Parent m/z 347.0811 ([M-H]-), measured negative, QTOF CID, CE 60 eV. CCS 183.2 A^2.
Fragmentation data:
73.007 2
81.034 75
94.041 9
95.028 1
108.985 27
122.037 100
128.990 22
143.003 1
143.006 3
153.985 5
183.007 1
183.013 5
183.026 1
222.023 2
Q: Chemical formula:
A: C15H14ClFN6O
Q: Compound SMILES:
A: Cc1n[nH]cc1NC(=O)Nc1ccnn1Cc1ccc(Cl)c(F)c1
